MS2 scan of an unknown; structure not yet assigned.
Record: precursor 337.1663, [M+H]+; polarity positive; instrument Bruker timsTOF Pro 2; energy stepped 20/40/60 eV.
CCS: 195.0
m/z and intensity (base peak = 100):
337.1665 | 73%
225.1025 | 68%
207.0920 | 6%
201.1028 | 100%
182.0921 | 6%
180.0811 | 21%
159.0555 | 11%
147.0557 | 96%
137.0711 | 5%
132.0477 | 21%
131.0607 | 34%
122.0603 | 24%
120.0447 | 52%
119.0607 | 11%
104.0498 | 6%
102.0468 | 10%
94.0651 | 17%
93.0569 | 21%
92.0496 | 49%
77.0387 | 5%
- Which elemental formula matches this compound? C19H20N4O2
- Resolved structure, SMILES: CCCc1nc(C(NC(=O)c2ccc(C)nc2)c2ccccc2)no1
